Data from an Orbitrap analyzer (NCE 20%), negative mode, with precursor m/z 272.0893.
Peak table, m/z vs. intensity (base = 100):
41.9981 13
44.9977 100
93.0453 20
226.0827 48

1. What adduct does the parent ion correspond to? [M+HCOO]-
2. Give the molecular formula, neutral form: C9H13N3O4
3. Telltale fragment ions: 41.9981 = cyanate
4. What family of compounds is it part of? Pyrimidine nucleosides / Pyrimidine 2-deoxyribonucleosides
5. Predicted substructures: alcohol, pyrimidine
6. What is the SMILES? Nc1ccn(C2CC(O)C(CO)O2)c(=O)n1
